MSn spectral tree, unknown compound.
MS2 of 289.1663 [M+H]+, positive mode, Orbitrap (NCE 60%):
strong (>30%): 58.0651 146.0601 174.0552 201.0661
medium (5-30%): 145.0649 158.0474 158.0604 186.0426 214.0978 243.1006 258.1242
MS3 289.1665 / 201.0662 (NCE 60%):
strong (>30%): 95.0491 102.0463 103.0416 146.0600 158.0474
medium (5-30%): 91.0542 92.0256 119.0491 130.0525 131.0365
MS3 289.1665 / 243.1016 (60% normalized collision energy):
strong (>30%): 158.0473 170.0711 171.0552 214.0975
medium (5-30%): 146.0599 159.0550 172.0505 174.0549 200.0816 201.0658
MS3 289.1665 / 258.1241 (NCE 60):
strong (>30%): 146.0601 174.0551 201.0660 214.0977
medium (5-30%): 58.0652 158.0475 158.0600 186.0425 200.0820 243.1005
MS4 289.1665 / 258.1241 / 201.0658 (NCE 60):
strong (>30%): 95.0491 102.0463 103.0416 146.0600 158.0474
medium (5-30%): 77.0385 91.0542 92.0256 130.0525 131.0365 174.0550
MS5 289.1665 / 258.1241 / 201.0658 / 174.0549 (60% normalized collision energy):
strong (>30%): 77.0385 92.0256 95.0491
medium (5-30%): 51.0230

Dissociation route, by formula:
C15H21N4O2+, minus C4H12N2 gives C11H9N2O2+
C15H21N4O2+, minus C2H8N gives C13H13N3O2+
C15H21N4O2+, minus CH5N gives C14H16N3O2+, minus C3H7N gives C11H9N2O2+, minus CHN gives C10H8NO2+
{"formula": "C15H20N4O2", "smiles": "CNCCN(C)C(=O)c1cn[nH]c1-c1ccc(OC)cc1"}
